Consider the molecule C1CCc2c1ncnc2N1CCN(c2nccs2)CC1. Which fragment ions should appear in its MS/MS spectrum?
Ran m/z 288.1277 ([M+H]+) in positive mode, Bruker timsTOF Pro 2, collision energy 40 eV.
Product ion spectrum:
162.1032, 1.00
153.0487, 0.65
135.0917, 0.17
127.0331, 0.14
188.1186, 0.11
288.1281, 0.11
107.0604, 0.07
111.0011, 0.05
100.0219, 0.05
160.0869, 0.04
134.0837, 0.04
119.0609, 0.04
121.0765, 0.03
146.0719, 0.03
147.0784, 0.03
